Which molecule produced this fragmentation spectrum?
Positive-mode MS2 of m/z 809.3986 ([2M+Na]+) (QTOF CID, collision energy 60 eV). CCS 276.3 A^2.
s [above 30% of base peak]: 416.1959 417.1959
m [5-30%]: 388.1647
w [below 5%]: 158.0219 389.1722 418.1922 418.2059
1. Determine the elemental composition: C23H27N3O3
2. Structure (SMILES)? CCOc1nc(C)ccc1C(=O)N1CCC(c2c[nH]c3ccc(OC)cc23)CC1
3. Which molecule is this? 3-[1-(2-ethoxy-6-methylpyridine-3-carbonyl)piperidin-4-yl]-5-methoxy-1H-indole
